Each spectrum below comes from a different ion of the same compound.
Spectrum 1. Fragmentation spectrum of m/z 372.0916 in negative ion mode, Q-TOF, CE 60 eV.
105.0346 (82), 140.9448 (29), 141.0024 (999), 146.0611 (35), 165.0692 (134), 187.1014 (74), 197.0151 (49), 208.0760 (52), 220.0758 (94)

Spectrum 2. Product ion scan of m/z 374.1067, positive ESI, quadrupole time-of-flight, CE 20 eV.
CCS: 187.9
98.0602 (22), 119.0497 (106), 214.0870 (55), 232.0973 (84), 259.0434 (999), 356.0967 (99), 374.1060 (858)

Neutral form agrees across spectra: 373.0989 from 372.0916 as [M-H]-, 373.0994 from 374.1067 as [M+H]+.
Give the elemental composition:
C19H19NO5S
Give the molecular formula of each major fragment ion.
from the [M+H]+ precursor, 356.0967 C19H18NO4S+, 259.0434 C14H11O3S+, 232.0973 C13H14NO3+, 214.0870 C13H12NO2+, 119.0497 C8H7O+
SMILES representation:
O=C(O)C1CCN(C(=O)c2cccc(CS(=O)(=O)c3ccccc3)c2)C1
